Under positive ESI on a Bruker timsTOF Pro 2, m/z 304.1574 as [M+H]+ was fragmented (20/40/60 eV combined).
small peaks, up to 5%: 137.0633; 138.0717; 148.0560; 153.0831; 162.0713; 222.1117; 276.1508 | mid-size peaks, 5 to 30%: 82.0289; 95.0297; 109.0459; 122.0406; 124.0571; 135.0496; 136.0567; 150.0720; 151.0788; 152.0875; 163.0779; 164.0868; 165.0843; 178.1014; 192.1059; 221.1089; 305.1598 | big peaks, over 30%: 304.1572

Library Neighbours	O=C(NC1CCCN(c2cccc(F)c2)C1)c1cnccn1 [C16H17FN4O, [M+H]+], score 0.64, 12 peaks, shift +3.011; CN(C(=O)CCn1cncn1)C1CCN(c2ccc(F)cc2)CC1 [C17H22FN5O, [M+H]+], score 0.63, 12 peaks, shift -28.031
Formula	C15H18FN5O
Fragments	221.1089 C12H14FN2O+; 165.0843 C9H10FN2+; 152.0875 C9H11FN+; 150.0720 C9H9FN+; 136.0567 C8H7FN+
Groups	amide; aniline nitrogen; benzene ring; piperazine; aryl fluoride
Name	4-(3-fluorophenyl)-2-methyl-1-(1-methyl-1H-1,2,3-triazole-5-carbonyl)piperazine
Smiles	c1nnn(C)c1C(=O)N1CCN(c2cccc(F)c2)CC1C
